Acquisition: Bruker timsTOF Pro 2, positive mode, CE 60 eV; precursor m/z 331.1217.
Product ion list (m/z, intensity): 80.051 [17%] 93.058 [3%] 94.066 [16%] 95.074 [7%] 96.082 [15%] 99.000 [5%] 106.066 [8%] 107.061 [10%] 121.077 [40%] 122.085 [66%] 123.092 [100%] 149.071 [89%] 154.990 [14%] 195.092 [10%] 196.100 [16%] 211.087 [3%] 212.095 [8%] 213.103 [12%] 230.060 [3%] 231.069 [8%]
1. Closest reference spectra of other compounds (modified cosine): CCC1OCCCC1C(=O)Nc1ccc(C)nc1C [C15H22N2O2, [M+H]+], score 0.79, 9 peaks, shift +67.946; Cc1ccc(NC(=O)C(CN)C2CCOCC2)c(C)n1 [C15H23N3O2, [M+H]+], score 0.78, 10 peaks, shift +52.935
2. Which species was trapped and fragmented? [M+H]+
3. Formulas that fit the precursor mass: C13H16F2N4O4 (+1.4 ppm), C18H19ClN2O2 (+2.8 ppm), C19H14N4O2 (+8.3 ppm); 67 CHNOPSFCl formulas within 10 ppm
4. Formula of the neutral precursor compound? C18H19ClN2O2
5. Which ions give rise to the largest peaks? 213.103 C13H13N2O+; 196.100 C13H12N2+; 195.092 C13H11N2+; 154.990 C7H4ClO2+; 149.071 C8H9N2O+; 123.092 C7H11N2+; 122.085 C7H10N2+; 94.066 C6H8N+
6. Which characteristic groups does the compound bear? amide; benzene ring; pyridine; aryl chloride
7. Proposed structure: Cc1ccc(NC(=O)c2c(Cl)cccc2OCC2CC2)c(C)n1
